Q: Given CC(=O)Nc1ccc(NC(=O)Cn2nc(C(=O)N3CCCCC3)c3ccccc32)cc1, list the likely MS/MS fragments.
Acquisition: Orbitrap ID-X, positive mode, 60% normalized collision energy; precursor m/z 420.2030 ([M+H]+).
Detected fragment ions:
121.0759|0.423
131.0603|1.000
133.0759|0.456
145.0396|0.231
145.0759|0.221
147.0552|0.116
149.0709|0.923
163.0502|0.250
291.1245|0.099
293.1035|0.234
311.1140|0.175
335.1138|0.140
